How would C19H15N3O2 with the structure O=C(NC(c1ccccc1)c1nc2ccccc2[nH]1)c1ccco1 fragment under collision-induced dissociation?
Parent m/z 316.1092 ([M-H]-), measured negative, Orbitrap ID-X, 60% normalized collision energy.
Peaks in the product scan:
30-100% | 41.998
5-30% | 110.024 117.045
